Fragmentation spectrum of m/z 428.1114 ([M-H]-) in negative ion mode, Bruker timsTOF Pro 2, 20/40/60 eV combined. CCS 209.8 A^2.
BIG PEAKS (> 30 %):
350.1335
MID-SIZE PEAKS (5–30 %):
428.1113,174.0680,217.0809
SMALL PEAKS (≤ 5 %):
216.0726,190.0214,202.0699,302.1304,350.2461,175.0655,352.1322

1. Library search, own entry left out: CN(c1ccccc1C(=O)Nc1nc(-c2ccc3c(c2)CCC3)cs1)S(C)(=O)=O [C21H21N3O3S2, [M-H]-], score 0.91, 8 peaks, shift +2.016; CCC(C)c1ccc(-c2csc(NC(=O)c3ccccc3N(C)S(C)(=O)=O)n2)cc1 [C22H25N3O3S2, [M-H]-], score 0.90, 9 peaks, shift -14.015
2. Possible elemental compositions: C21H23N3O3S2 (+1.4 ppm), C14H26ClFN5O3PS (+4.7 ppm), C15H17F2N7O6 (-5.0 ppm), C13H17ClF5N9 (-6.7 ppm), C19H20F4N3O2P (-9.9 ppm); 219 CHNOPSFCl formulas within 10 ppm
3. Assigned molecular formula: C21H23N3O3S2
4. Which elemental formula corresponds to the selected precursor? C21H22N3O3S2-
5. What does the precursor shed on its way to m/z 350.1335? CH2O2S
6. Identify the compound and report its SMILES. CC(C)c1ccc(-c2csc(NC(=O)c3ccccc3N(C)S(C)(=O)=O)n2)cc1
